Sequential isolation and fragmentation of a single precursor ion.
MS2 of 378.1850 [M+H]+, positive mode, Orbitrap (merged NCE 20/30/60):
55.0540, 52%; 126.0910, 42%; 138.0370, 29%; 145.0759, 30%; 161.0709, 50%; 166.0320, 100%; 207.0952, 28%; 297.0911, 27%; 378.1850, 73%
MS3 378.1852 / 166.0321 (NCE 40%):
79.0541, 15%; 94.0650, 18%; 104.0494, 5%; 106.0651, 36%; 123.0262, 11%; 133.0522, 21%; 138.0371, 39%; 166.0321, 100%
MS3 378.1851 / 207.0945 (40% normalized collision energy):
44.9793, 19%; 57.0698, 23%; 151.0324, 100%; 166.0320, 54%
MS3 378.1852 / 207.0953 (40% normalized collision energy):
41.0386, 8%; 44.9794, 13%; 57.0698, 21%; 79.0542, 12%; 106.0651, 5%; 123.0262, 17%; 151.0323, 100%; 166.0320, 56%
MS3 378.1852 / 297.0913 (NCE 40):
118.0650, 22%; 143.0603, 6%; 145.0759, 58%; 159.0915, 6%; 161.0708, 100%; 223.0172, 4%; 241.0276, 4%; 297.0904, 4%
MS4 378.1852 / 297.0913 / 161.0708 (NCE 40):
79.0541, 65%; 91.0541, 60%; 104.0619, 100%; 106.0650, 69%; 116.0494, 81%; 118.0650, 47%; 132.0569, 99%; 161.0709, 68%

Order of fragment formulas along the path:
C19H28N3O3S+, minus C11H20N2O2 gives C8H8NOS+
C19H28N3O3S+, minus C8H13NO3 gives C11H15N2S+
C19H28N3O3S+, minus C8H13NO3 gives C11H15N2S+
FORMULA	C19H27N3O3S
SMILES	CCCCN1N=C(C(=O)N2CCCCCC2)S(=O)(=O)c2ccc(C)cc21
NAME	1-AZEPANYL(1-BUTYL-7-METHYL-4,4-DIOXIDO-1H-4,1,2-BENZOTHIADIAZIN-3-YL)METHANONE
